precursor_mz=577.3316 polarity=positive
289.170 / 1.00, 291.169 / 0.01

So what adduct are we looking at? [2M+H]+
Which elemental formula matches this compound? C12H24N4O2S
Ion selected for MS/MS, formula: C24H49N8O4S2+
Instrument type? Bruker timsTOF Pro 2
Collision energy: 20 eV
Collision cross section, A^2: 235.7
